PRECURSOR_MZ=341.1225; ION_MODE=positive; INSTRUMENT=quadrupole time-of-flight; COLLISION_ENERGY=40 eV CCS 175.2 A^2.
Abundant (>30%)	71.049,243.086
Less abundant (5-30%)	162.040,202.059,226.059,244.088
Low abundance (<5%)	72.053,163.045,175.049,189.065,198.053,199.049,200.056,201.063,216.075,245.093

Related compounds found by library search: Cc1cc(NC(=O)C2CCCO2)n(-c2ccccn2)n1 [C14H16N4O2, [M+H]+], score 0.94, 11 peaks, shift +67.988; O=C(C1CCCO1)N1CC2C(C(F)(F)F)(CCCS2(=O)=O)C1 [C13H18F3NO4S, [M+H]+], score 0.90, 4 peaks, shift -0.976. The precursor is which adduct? [M+H]+. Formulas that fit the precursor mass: C11H21ClN4O6 (+0.8 ppm), C15H15F3N4O2 (+1.5 ppm), C10H18F2N6O3S (+6.8 ppm); 77 CHNOPSFCl formulas within 10 ppm. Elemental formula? C15H15F3N4O2. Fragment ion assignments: 243.086 C10H10F3N4+, 226.059 C10H7F3N3+, 71.049 C4H7O+. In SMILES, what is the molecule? Cc1cc(NC(=O)C2CCCO2)n(-c2ccc(C(F)(F)F)cn2)n1.
